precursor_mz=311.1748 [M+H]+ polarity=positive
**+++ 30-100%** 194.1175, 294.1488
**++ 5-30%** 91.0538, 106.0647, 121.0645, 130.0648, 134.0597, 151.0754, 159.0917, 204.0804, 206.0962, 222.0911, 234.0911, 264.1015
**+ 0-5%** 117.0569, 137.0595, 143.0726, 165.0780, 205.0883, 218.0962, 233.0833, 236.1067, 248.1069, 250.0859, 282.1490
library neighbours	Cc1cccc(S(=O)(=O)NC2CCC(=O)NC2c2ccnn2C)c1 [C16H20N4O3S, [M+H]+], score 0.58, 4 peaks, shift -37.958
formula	C19H22N2O2
fragments	294.1488 C19H20NO2+, 234.0911 C16H12NO+, 206.0962 C15H12N+, 204.0804 C15H10N+, 194.1175 C11H16NO2+, 134.0597 C8H8NO+, 130.0648 C9H8N+, 121.0645 C8H9O+
neutral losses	H3N (ammonia) to 294.1488
diagnostic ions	130.0648 = indolylmethyl (quinolinium)
rdbe	10
smiles	c12ccccc1[nH]cc2C(CN)c1ccc(OCC)c(OC)c1
instrument	Orbitrap ID-X
collision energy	NCE 15/20/60 merged
